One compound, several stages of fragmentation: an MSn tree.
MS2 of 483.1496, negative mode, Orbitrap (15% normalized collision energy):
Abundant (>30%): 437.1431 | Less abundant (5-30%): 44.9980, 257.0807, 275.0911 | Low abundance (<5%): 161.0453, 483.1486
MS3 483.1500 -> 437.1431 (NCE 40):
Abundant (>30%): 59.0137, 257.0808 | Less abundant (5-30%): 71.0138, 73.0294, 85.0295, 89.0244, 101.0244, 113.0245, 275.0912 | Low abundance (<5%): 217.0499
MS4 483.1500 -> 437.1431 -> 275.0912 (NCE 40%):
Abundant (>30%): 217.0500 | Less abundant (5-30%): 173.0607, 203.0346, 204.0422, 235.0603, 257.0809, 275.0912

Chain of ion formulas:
C22H27O12- -(CH2O2)-> C21H25O10- -(C6H10O5)-> C15H15O5-
1. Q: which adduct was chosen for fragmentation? [M+HCOO]-
2. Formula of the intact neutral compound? C21H26O10
3. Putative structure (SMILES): Cc1cc(=O)c2c(O)c3c(cc2o1)OC(C(C)(C)OC1OC(CO)C(O)C(O)C1O)C3
4. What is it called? Monnieriside g
5. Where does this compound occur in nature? Cnidium monnieri
